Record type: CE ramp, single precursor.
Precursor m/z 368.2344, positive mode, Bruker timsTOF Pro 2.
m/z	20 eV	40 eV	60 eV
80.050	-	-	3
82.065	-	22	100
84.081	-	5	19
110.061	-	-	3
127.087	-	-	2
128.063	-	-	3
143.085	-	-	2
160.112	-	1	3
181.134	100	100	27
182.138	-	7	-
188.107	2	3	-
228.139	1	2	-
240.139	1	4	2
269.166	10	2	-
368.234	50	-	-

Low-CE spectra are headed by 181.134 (C10H17N2O+); high-CE spectra are headed by 82.065 (C5H8N+).
ADDUCT	[M+H]+
FORMULA	C22H29N3O2
SMILES	CC(C)c1oc(C2CCCN2CC(=O)NCC2CC2)nc1-c1ccccc1
NAME	N-(cyclopropylmethyl)-2-{2-[4-phenyl-5-(propan-2-yl)-1,3-oxazol-2-yl]pyrrolidin-1-yl}acetamide
